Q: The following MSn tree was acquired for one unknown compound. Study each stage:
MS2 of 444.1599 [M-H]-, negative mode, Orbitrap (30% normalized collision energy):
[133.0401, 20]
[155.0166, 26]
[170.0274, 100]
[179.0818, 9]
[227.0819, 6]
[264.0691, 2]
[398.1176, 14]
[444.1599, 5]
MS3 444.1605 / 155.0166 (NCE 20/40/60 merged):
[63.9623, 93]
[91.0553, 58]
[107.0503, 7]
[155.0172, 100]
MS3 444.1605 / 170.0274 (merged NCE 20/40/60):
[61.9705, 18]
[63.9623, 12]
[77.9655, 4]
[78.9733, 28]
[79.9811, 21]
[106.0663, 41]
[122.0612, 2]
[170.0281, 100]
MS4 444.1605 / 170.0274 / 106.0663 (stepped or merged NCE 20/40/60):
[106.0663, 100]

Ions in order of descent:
C22H26N3O5S-, minus C15H19N3O3 gives C7H7O2S-
C22H26N3O5S-, minus C15H18N2O3 gives C7H8NO2S-, minus O2S gives C7H8N-
FORMULA	C22H27N3O5S
SMILES	CCOC(=O)Nc1ccc(NC(=O)C2CCN(S(=O)(=O)c3ccc(C)cc3)CC2)cc1
